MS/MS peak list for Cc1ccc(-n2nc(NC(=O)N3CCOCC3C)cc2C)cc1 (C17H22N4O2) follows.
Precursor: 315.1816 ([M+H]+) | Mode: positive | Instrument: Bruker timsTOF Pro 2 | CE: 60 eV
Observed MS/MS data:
[91.0548,25] (C7H7+), [118.0660,30], [130.0656,58], [131.0726,91], [144.0813,61], [145.0776,100], [147.0926,28], [155.0614,20] (C10H7N2+), [156.0688,33] (C10H8N2+), [171.0880,27], [174.0674,25] (C9H8N3O+)
CCS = 182.6
